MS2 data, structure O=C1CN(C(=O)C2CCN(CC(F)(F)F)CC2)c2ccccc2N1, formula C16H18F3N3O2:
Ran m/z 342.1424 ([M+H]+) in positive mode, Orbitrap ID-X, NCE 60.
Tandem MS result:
55.0542 = 527 "C4H7+" / 67.0542 = 210 "C5H7+" / 69.0334 = 68 "C4H5O+" / 93.0573 = 101 "C6H7N+" / 106.0652 = 82 "C7H8N+" / 110.0212 = 260 "C3H3F3N+" / 112.0369 = 197 "C3H5F3N+" / 119.0605 = 91 "C7H7N2+" / 124.0369 = 58 "C4H5F3N+" / 138.0526 = 305 "C5H7F3N+" / 147.0554 = 184 "C8H7N2O+" / 150.0528 = 52 "C6H7F3N+" / 164.0683 = 125 "C7H9F3N+" / 166.0840 = 999 "C7H11F3N+" / 176.0685 = 330 "C8H9F3N+" / 194.0790 = 207 "C8H11F3NO+"
